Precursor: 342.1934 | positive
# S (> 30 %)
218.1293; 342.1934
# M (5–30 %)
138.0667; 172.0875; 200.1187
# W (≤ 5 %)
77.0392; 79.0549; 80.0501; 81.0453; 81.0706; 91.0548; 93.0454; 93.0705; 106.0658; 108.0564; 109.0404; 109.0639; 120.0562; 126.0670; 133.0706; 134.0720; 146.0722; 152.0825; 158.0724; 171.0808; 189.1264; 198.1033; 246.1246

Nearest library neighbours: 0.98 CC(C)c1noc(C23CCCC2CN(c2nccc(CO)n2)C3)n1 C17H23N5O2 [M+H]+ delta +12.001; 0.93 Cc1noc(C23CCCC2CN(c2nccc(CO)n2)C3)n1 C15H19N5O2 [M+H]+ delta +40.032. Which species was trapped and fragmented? [M+H]+. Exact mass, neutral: 341.1852. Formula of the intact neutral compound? C18H23N5O2. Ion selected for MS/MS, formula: C18H24N5O2+. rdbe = 10. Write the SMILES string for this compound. OCc1ccnc(N2CC3CCCC3(c3nc(CC4CC4)no3)C2)n1. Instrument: Bruker timsTOF Pro 2. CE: stepped 20/40/60 eV. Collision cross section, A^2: 184.8.
